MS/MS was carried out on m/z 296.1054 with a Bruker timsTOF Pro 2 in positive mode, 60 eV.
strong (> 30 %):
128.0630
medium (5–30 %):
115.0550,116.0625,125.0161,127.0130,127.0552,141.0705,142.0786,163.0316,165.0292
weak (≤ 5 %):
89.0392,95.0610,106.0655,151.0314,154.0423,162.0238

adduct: [M+H]+
formula: C15H18ClNO3
fragments: 163.0316 C10H8Cl+, 128.0630 C10H8+, 127.0552 C10H7+, 125.0161 C7H6Cl+, 116.0625 C9H8+
smiles: CC(=O)OCC1CCC(=O)N(C)C1c1cccc(Cl)c1
name: [2-(3-chlorophenyl)-1-methyl-6-oxopiperidin-3-yl]methyl acetate
